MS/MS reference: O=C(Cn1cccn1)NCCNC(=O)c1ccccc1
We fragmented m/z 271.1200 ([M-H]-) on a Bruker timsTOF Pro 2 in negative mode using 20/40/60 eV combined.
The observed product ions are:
271.1206 [100] 163.0877 [40]
146.0570 [19] 120.0440 [28]
CCS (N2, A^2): 176.3
